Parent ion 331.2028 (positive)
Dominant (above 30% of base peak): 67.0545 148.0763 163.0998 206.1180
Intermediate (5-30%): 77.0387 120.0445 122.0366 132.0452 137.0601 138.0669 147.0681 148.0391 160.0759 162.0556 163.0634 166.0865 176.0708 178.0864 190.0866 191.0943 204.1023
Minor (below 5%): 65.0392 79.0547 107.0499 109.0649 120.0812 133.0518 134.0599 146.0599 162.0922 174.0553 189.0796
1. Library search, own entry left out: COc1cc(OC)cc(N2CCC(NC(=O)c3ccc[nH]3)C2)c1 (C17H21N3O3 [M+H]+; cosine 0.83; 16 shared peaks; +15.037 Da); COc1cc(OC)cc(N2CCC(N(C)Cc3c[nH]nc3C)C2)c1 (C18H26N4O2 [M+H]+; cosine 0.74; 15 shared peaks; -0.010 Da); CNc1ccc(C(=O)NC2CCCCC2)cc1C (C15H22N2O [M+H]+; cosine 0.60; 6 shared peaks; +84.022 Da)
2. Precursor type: [M+H]+
3. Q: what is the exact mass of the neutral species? 330.1943
4. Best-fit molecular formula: C19H26N2O3
5. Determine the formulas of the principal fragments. 206.1180 C12H16NO2+; 191.0943 C11H13NO2+; 176.0708 C10H10NO2+; 166.0865 C9H12NO2+; 163.0998 C10H13NO+; 148.0763 C9H10NO+; 122.0366 C7H6O2+; 67.0545 C5H7+
6. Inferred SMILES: COc1cc(OC)cc(N2CCC(NC(=O)CC3C=CCC3)C2)c1
7. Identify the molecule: 2-(cyclopent-2-en-1-yl)-N-[1-(3,5-dimethoxyphenyl)pyrrolidin-3-yl]acetamide
8. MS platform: Bruker timsTOF Pro 2
9. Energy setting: 60 eV
10. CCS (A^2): 185.3
